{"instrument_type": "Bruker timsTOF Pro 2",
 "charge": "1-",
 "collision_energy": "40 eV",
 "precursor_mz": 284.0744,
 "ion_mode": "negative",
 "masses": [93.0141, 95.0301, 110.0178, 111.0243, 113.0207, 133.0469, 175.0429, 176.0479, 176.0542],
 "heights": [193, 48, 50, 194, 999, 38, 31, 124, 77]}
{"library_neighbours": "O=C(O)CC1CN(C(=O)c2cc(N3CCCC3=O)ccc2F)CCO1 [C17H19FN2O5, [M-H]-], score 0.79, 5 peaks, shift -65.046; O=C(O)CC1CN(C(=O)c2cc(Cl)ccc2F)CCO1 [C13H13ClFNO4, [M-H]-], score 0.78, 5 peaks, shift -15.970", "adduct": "[M-H]-", "neutral_mass": "285.0813", "candidate_formulas": "C13H13F2NO4 (+1.4 ppm), C8H17ClFN5OS (-3.4 ppm), C10H20ClNO4S (+5.3 ppm), C8H16FN3O5S (+7.7 ppm); 31 CHNOPSFCl formulas within 10 ppm", "formula": "C13H13F2NO4", "fragments": "113.0207 C6H3F2-; 95.0301 C6H4F-; 93.0141 C6H2F-", "rdbe": "7", "groups": "carboxylic acid; amide; benzene ring; morpholine; aryl fluoride", "smiles": "O=C(O)CC1CN(C(=O)c2cc(F)ccc2F)CCO1", "name": "2-[4-(2,5-difluorobenzoyl)morpholin-2-yl]acetic acid"}
